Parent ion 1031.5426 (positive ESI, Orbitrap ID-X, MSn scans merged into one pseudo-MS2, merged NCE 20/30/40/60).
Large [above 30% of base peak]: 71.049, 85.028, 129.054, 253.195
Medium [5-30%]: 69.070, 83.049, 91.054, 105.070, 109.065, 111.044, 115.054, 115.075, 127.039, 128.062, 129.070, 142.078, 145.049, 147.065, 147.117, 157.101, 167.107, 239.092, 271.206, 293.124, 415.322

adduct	[M+H-H2O]+
formula	C51H84O22
fragments	147.065 C6H11O4+, 129.054 C6H9O3+, 85.028 C4H5O2+, 71.049 C4H7O+, 69.070 C5H9+
diagnostic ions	69.070 = prenyl cation
class	Steroids and steroid derivatives / Steroidal glycosides
np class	Terpenoids; Steroids
smiles	O(C1OC(C)C(O)C(O)C1O)C1C(CO)OC(OC2CCC3(C)C(=CCC4C3CCC3(C)C4CC4OC(O)(CCC(C)COC5OC(CO)C(O)C(O)C5O)C(C)C43)C2)C(OC2OC(C)C(O)C(O)C2O)C1O
name	Protodioscin
